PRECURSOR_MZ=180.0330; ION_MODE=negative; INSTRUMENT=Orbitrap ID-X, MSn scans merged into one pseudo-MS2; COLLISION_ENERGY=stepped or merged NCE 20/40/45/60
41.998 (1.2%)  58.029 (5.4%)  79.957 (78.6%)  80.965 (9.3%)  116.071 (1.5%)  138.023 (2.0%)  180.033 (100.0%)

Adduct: [M-H]-. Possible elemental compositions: C6H4FN5O (+1.6 ppm), C8H8ClN3 (-2.2 ppm), C5H11NO4S (-3.3 ppm), C6H12FNS2 (+4.2 ppm). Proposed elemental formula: C5H11NO4S. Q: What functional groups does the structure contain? amide; sulfonic acid. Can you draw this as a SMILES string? CC(=O)NCCCS(=O)(=O)O. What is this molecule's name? Acamprosate.
